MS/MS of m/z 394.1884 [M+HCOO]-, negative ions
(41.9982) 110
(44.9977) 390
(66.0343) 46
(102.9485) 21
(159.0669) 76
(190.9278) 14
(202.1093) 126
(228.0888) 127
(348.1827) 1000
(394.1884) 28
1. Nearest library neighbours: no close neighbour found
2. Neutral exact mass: 349.1903
3. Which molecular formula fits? C20H23N5O
4. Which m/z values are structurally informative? 41.9982 = cyanate
5. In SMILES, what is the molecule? CCC(C(=O)NCCNc1ccc(-n2cccc2)nn1)c1ccccc1
6. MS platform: Orbitrap ID-X, MSn scans merged into one pseudo-MS2
7. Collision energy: stepped or merged NCE 15/20/40/60
